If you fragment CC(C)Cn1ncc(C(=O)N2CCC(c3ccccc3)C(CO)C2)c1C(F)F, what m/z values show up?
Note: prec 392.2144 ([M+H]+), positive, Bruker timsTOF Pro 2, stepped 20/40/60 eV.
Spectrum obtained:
• 123.0191 0.03
• 125.0150 0.05 <C5H2FN2O+>
• 127.0307 0.08 <C5H4FN2O+>
• 145.0212 1.00 <C5H3F2N2O+>
• 174.1280 0.03 <C12H16N+>
• 183.0930 0.04 <C9H12FN2O+>
• 201.0837 0.39 <C9H11F2N2O+>
• 352.2015 0.04 <C21H26N3O2+>
• 372.2080 0.28 <C21H27FN3O2+>
• 374.2060 0.05 <C21H26F2N3O+>
• 392.2151 0.55 <C21H28F2N3O2+>
CCS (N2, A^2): 192.7
